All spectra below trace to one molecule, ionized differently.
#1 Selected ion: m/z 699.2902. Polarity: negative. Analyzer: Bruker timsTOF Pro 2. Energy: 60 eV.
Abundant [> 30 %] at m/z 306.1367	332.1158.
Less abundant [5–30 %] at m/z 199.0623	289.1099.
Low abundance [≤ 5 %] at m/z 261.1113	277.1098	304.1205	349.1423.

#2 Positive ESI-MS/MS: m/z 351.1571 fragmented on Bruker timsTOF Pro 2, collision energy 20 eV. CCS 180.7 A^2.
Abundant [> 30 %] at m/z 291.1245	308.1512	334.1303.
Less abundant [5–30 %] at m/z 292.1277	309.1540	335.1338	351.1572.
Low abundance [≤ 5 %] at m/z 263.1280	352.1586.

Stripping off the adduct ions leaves 350.1487 from 699.2902 as [2M-H]-, 350.1498 from 351.1571 as [M+H]+.
formula	C18H18N6O2
fragments	from the [2M-H]- precursor, 332.1158 C18H14N5O2-, 306.1367 C17H16N5O-, 289.1099 C17H13N4O-, 277.1098 C16H13N4O-, 199.0623 C10H7N4O-
smiles	Cc1nc(-c2cccc(NC(=O)c3ccc(CNC(N)=O)cc3)c2)n[nH]1
